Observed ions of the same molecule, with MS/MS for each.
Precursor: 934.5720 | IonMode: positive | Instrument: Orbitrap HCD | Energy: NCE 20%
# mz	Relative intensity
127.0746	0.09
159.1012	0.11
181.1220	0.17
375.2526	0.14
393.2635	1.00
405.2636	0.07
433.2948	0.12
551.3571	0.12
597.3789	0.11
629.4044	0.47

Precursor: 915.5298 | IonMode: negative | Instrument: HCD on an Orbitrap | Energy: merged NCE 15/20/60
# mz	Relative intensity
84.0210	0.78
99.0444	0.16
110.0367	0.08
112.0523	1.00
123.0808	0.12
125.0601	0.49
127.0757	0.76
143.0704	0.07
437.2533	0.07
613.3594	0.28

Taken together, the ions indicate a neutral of 916.5382 from 934.5720 as [M+NH4]+; 916.5371 from 915.5298 as [M-H]-.
formula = C47H80O17
fragments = from the [M+NH4]+ precursor, 551.3571 C31H51O8+; 405.2636 C24H37O5+; 393.2635 C23H37O5+; 159.1012 C8H15O3+; 127.0746 C7H11O2+
class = Organooxygen compounds
np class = Polyketides; Polyethers; Polyether ionophores
smiles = COC1CC(OC2CC(C3OC(C)(O)C(C)CC3C)OC2C2(C)CCC(C3(C)CCC4(CC(O)C(C)C(C(C)C5OC(O)(CC(=O)O)C(C)C(OC)C5OC)O4)O3)O2)OC(C)C1OC
main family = Thermomonosporaceae
